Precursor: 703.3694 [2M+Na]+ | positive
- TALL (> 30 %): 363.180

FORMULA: C19H24N4O2
INSTRUMENT: Bruker timsTOF Pro 2
COLLISION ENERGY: 20 eV
CCS: 270.0
